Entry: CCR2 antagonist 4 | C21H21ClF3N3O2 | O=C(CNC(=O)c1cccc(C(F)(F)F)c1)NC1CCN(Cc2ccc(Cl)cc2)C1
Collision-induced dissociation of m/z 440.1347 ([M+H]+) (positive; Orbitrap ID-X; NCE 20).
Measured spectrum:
440.1345	100
125.0147	95
211.0994	30
194.0728	14
221.0837	7
85.0755	6
68.0490	6
230.0416	5
